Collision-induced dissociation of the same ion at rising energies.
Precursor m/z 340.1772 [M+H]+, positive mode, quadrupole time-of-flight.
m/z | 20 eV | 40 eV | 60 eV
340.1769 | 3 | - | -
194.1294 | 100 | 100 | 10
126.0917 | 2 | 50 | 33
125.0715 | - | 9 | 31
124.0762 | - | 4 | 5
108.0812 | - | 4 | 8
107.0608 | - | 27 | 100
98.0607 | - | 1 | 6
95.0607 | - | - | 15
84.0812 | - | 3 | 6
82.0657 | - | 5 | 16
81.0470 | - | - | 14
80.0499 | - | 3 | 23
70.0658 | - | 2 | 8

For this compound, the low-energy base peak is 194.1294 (C10H16N3O+) and the high-energy base peak is 107.0608 (C6H7N2+).
1. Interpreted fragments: 194.1294 C10H16N3O+; 126.0917 C7H12NO+; 125.0715 C6H9N2O+; 107.0608 C6H7N2+; 95.0607 C5H7N2+; 82.0657 C5H8N+; 81.0470 C4H5N2+; 80.0499 C5H6N+
2. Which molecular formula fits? C18H21N5O2
3. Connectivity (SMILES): CC(c1nc(-c2ccccc2)no1)N1CCOC(Cn2cccn2)C1
4. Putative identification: 4-[1-(3-phenyl-1,2,4-oxadiazol-5-yl)ethyl]-2-[(1H-pyrazol-1-yl)methyl]morpholine
